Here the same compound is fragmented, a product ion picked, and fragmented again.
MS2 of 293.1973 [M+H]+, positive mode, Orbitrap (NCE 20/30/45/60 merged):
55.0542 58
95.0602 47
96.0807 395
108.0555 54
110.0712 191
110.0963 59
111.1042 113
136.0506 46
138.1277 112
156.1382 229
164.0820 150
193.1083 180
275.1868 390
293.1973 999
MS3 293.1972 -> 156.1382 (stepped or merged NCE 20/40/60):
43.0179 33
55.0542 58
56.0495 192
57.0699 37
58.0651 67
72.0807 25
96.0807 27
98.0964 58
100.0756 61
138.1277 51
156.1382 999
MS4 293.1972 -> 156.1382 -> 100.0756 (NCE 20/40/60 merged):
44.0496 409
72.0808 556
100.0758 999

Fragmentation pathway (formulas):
C15H25N4O2+ -(C6H7N3O)-> C9H18NO+ -(C4H8)-> C5H10NO+
Which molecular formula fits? C15H24N4O2. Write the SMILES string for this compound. Cn1cc(N2CCC(N3CCC(O)C(C)(C)C3)C2=O)cn1.
